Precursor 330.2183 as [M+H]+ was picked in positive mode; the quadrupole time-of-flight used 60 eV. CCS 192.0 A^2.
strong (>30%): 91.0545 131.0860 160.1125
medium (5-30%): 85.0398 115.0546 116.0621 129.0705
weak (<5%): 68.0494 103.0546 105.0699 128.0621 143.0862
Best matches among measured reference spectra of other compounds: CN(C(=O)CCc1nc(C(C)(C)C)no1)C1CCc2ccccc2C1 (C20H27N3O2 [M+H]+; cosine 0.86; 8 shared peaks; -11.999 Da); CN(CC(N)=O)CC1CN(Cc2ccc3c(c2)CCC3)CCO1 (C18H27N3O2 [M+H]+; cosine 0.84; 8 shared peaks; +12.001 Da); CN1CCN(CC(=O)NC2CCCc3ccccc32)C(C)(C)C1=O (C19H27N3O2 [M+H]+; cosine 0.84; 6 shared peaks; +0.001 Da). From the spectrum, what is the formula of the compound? C19H27N3O2. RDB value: 8. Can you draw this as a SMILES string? C1CCCCC1NC(=O)NC(=O)CN1CCC(c2ccccc2)C1.
